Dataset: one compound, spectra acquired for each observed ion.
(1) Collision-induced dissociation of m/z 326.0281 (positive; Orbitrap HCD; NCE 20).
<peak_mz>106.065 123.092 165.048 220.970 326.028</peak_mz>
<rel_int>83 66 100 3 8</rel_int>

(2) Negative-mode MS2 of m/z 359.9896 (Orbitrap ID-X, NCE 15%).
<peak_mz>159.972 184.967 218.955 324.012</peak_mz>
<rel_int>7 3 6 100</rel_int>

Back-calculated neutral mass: 325.0208 from 326.0281 as [M+H]+, 325.0202 from 359.9896 as [M+Cl]-.
Candidate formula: C14H13Cl2N3S
Formula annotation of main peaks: from the [M+H]+ precursor, 165.048 C8H9N2S+, 123.092 C7H11N2+, 106.065 C7H8N+
Structure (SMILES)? S=C(NCCc1ccccn1)Nc1ccc(Cl)c(Cl)c1
Assigned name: N-(3,4-dichlorophenyl)-N'-[2-(2-pyridinyl)ethyl]thiourea
